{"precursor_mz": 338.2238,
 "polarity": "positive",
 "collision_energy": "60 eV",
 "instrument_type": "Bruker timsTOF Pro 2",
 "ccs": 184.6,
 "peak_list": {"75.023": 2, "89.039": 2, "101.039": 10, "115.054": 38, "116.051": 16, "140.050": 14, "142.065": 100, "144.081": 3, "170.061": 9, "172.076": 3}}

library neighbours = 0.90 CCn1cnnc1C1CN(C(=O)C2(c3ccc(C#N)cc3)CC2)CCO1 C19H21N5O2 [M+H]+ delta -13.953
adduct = [M+H]+
neutral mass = 337.2154
candidate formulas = C13H29ClFN7 (+2.4 ppm), C21H27N3O (+3.3 ppm), C11H25F2N9O (+4.5 ppm), C18H31N3OS (-6.7 ppm); 16 CHNOPSFCl formulas within 10 ppm
formula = C21H27N3O
groups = amide, tertiary amine, benzene ring, pyridine
smiles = Cc1nc2ccccc2cc1C(=O)N1CCCN(C2CCCC2)CC1
